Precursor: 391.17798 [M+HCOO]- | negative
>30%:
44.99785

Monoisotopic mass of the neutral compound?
346.1794
Based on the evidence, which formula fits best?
C21H22N4O
Connectivity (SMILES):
Cc1ccccc1C1CC(N(C(=O)c2cnc3nccn3c2)C2CC2)C1
MS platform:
Orbitrap ID-X
Energy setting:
15% (normalized)
